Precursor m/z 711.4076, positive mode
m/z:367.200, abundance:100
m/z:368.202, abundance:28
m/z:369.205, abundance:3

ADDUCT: [2M+Na]+
FORMULA: C20H28N2O3
INSTRUMENT: Bruker timsTOF Pro 2
COLLISION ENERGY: 40 eV
CCS: 281.4
